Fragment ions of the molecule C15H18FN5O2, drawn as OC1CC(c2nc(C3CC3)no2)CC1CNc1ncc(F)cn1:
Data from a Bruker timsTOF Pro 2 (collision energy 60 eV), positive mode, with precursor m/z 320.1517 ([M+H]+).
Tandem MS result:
strong (>30%): 77.0396 79.0551 97.0207 [C4H2FN2+] 126.0469 [C5H5FN3+]
medium (5-30%): 99.0362 [C4H4FN2+] 107.0494 114.0471 [C4H5FN3+] 124.0318 [C5H3FN3+] 163.0679 [C9H8FN2+]
weak (<5%): 72.0246 94.0660 106.0413 115.0314 148.0572 152.0627 [C7H7FN3+] 190.0784 [C10H9FN3+]
Collision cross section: 180.6
